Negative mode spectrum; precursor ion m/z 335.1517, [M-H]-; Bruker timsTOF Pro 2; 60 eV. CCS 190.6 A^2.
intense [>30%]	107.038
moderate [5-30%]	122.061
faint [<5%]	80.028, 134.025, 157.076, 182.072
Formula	C19H20N4O2
Groups	amide, methoxy, aniline nitrogen, benzene ring, pyrazole
Smiles	COc1cccc(NC(=O)CNc2cc(-n3cccn3)ccc2C)c1
